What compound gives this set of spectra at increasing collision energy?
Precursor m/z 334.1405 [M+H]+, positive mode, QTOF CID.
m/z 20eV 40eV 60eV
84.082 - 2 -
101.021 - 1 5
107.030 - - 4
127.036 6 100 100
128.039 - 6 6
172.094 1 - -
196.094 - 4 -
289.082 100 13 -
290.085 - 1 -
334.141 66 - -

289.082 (C12H15F2N2O2S+) is most intense at low collision energy but is overtaken by 127.036 (C7H5F2+) at high collision energy.
Q: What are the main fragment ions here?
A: 289.082 C12H15F2N2O2S+, 127.036 C7H5F2+
Q: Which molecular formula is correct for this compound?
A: C14H21F2N3O2S
Q: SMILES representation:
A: S(=O)(=O)(NC1CCCN(Cc2c(F)cccc2F)C1)N(C)C
